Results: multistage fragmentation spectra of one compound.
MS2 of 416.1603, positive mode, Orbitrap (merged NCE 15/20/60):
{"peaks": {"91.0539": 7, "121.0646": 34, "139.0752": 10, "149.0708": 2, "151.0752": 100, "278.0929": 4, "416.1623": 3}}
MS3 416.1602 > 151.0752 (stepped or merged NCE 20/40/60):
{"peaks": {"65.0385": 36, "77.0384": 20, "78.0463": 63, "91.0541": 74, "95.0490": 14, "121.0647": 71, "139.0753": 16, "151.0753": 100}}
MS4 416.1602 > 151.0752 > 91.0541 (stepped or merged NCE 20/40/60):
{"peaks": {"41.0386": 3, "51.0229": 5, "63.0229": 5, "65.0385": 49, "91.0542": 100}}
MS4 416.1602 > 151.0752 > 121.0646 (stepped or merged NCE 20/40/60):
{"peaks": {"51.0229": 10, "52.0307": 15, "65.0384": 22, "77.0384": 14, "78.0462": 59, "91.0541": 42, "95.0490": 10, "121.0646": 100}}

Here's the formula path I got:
C24H22N3O4+ -(C15H11N3O2)-> C9H11O2+ -(C2H4O2)-> C7H7+
C24H22N3O4+ -(C15H11N3O2)-> C9H11O2+ -(CH2O)-> C8H9O+
adduct: [M+H]+
formula: C24H21N3O4
smiles: COc1ccc(CNC(=O)c2nn(-c3ccccc3)c3ccccc3c2=O)c(OC)c1
